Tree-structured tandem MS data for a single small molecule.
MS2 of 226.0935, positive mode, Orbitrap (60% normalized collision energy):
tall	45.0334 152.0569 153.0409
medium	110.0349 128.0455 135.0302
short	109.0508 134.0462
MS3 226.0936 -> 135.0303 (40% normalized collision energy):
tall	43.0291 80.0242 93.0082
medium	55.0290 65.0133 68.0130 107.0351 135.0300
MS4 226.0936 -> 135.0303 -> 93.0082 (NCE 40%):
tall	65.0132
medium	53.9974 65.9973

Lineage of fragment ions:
C8H12N5O3+ -(C3H9NO2)-> C5H3N4O+ -(CH2N2)-> C4HN2O+
ADDUCT: [M+H]+
FORMULA: C8H11N5O3
CLASS: Imidazopyrimidines / Purines and purine derivatives
SMILES: [nH]1c(N)nc(=O)c2ncn(COCCO)c12
NAME: acyclovir
